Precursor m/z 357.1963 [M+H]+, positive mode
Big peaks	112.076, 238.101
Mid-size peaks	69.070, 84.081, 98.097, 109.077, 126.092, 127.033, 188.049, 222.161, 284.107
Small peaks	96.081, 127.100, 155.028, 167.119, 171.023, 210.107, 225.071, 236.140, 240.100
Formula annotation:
C16H28N4O3S
Which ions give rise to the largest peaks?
284.107 C12H18N3O3S+; 238.101 C11H16N3OS+; 127.033 C5H7N2S+; 112.076 C6H10NO+; 84.081 C5H10N+
Name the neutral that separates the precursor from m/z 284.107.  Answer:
C4H11N
Diagnostic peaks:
84.081 = tetrahydropyridinium (piperidine type)
How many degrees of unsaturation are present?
5
Proposed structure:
Cc1nn(CC(=O)N2CCCCC2)c(C)c1S(=O)(=O)NC(C)(C)C
Instrument:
Bruker timsTOF Pro 2
CE:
40 eV
Collision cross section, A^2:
190.3
